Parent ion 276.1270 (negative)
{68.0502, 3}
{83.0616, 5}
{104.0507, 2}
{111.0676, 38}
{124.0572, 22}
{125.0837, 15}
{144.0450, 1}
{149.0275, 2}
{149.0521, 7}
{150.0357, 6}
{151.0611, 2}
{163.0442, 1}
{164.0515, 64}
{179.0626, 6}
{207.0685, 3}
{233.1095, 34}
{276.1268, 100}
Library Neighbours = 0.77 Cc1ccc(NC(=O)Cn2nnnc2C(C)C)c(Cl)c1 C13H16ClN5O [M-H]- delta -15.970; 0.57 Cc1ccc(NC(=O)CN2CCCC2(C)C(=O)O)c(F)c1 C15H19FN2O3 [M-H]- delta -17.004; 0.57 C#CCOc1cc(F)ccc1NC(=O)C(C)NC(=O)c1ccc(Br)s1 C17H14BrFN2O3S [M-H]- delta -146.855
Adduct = [M-H]-
Candidate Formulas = C15H20ClN3 (-1.1 ppm), C13H16FN5O (+1.4 ppm), C13H24FNS2 (+3.1 ppm), C12H21ClFN3O (-5.2 ppm), C7H18F3N5O3 (-6.8 ppm); 14 CHNOPSFCl formulas within 10 ppm
Formula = C13H16FN5O
Smiles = CCCc1nnnn1CC(=O)Nc1ccc(C)c(F)c1
Name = N-(3-fluoro-4-methylphenyl)-2-(5-propyl-1H-1,2,3,4-tetrazol-1-yl)acetamide
Instrument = Bruker timsTOF Pro 2
Collision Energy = stepped 20/40/60 eV
Ccs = 164.5
